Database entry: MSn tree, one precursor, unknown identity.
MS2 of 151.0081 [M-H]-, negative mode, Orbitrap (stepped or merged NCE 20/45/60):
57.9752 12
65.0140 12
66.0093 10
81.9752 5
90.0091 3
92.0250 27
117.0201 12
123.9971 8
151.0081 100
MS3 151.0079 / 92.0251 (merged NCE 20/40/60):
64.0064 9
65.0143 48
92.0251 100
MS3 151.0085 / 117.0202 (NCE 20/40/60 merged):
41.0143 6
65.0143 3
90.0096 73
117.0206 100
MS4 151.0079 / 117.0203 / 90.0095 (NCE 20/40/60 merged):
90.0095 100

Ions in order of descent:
C5H3N4S-, minus CHNS gives C4H2N3-
C5H3N4S-, minus H2S gives C5HN4-, minus CHN gives C4N3-
{"formula": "C5H4N4S", "smiles": "Sc1ncnc2nc[nH]c12", "name": "mercaptopurine"}
